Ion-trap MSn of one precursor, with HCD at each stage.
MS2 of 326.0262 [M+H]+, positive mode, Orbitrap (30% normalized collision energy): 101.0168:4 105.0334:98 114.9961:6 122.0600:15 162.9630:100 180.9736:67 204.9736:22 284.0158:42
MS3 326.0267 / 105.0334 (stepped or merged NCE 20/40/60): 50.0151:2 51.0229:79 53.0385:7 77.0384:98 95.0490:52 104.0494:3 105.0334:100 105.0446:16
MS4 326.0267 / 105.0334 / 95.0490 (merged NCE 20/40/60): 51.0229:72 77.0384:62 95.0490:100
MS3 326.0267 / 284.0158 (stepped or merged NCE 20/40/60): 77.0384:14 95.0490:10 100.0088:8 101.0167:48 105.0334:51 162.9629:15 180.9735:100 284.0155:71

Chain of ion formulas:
C12H12N3O4S2+, minus C5H7N3O3S2 gives C7H5O+
C12H12N3O4S2+, minus C2H2O gives C10H10N3O3S2+
FORMULA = C12H11N3O4S2
SMILES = CC(=O)Nc1ncc(S(=O)(=O)NC(=O)c2ccccc2)s1
